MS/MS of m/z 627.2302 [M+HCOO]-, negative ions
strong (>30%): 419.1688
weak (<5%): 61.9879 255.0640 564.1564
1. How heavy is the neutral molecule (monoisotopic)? 582.2312
2. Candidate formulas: C28H38O13 (+1.3 ppm), C21H39Cl2F3N6O5 (+1.5 ppm), C36H28F2N6 (-4.0 ppm); 293 CHNOPSFCl formulas within 5 ppm
3. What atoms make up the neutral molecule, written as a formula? C28H38O13
4. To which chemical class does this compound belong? Lignan glycosides
5. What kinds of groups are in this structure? phenol; alcohol; methoxy; glycoside; benzene ring
6. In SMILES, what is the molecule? COc1cc(C2c3cc(OC)c(OC4OC(CO)C(O)C(O)C4O)c(OC)c3CC(CO)C2CO)cc(OC)c1O
7. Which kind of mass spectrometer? Orbitrap ID-X
8. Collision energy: NCE 20%
